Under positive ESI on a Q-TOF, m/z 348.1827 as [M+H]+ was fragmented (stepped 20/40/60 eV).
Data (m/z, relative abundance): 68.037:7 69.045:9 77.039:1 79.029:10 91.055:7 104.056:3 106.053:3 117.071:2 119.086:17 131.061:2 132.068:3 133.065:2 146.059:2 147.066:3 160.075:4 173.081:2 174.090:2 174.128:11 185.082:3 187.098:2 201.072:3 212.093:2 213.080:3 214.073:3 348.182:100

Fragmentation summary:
174.128 C12H16N+, 119.086 C9H11+, 79.029 C4H3N2+
Name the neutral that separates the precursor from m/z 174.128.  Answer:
C8H6N4O
Marker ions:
91.055 = benzyl/tropylium
Deduce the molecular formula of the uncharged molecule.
C20H21N5O
Annotation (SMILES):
CCc1ccc(CN(C(=O)c2ccc(-n3ccnc3)nn2)C2CC2)cc1
